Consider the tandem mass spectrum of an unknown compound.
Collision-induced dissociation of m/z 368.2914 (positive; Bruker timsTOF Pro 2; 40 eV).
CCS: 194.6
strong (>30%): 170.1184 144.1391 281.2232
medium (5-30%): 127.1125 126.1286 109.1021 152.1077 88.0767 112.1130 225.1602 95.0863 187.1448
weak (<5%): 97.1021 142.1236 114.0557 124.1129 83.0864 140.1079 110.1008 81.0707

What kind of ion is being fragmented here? [M+H]+
Give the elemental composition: C20H37N3O3
SMILES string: CCCC1(CO)CCN(C(=O)NCC2(N3CCOCC3)CCCCC2)C1
